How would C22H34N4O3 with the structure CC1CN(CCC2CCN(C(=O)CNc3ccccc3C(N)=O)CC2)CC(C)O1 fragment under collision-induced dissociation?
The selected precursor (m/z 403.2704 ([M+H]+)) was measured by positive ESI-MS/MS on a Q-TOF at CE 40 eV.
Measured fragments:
#1 386.2441 ... 200
#2 368.2337 ... 48
#3 358.2498 ... 104
#4 271.1450 ... 298
#5 255.1511 ... 60
#6 253.1917 ... 153
#7 253.1343 ... 290
#8 227.1550 ... 38
#9 225.1967 ... 150
#10 134.0607 ... 999
#11 132.0451 ... 512
#12 128.1081 ... 44
#13 126.1281 ... 116
#14 116.0502 ... 30
#15 112.1125 ... 408
#16 106.0658 ... 47
CCS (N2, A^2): 191.8
